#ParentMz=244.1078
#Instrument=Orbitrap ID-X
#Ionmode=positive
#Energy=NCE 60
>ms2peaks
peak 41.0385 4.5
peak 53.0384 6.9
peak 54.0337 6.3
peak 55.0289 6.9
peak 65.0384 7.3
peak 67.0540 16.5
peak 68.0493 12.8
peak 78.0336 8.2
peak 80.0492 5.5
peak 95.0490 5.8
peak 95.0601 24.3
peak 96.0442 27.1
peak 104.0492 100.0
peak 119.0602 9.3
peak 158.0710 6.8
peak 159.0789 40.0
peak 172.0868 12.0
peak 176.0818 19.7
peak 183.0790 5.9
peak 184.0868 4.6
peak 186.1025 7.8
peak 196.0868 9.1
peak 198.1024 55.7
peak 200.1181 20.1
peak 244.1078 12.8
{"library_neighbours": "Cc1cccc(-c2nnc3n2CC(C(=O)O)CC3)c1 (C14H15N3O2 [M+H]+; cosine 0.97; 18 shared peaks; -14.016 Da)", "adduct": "[M+H]+", "candidate_formulas": "C13H13N3O2 (-1.0 ppm), C10H17ClF3N (+1.5 ppm), C8H14ClN7 (+2.5 ppm), C8H13F4N3O (+4.3 ppm); 6 CHNOPSFCl formulas within 5 ppm", "formula": "C13H13N3O2", "precursor_ion": "C13H14N3O2+", "fragments": "200.1181 C12H14N3+; 198.1024 C12H12N3+; 172.0868 C10H10N3+; 159.0789 C9H9N3+; 67.0540 C5H7+", "groups": "carboxylic acid, benzene ring", "smiles": "O=C(O)C1CCc2nnc(-c3ccccc3)n2C1"}
